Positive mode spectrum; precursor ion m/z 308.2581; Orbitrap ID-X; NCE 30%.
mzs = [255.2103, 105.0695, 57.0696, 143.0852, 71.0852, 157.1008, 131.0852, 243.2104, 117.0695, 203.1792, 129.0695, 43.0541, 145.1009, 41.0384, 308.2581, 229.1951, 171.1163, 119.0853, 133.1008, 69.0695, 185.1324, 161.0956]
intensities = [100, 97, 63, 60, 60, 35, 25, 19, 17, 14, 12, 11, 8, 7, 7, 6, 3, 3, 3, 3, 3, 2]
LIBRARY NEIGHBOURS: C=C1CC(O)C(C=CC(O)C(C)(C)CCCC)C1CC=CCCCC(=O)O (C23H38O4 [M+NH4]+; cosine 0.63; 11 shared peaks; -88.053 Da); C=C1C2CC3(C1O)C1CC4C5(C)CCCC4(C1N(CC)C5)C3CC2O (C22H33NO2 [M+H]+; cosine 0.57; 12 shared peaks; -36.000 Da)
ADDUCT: [M+H]+
CANDIDATE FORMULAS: C19H33NO2 (-1.0 ppm), C14H34ClN5 (+1.8 ppm), C12H33N7S (-3.2 ppm), C12H30FN7O (+4.0 ppm), C16H34FNO3 (-4.7 ppm)
FORMULA: C19H33NO2
CLASS: Organonitrogen compounds / Amines
NAME: Fingolimod
SMILES: CCCCCCCCc1ccc(CCC(N)(CO)CO)cc1
